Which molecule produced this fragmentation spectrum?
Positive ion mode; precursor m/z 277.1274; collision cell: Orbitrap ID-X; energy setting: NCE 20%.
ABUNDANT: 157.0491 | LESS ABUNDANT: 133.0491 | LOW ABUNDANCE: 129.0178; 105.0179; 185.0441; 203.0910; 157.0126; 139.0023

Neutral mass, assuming [M+H]+: 277.1274 - 1.0073 = 276.1201 Da.
Q: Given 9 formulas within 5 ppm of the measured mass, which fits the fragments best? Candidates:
C11H15F3N4O +1.2 ppm, 4%
C9H12N10O +2.1 ppm, 3%
C12H20O7 -2.8 ppm, 96%
C8H16F4N4O2 -3.0 ppm, 1%
Alternative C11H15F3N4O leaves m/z 157.0491 unexplained; C12H20O7 annotates it as C7H9O4+.
Formula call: C12H20O7 | -2.8 ppm | RDBE 3
Fragment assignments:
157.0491 C7H9O4+, loss of C5H12O3
133.0491 C5H9O4+, loss of C7H12O3
129.0178 C5H5O4+, loss of C7H16O3
Result: Triethyl | C12H20O7 | CCOC(=O)CC(O)(CC(=O)OCC)C(=O)OCC
What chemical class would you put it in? Organic acids and derivatives > Carboxylic acids and derivatives > Tricarboxylic acids and derivatives
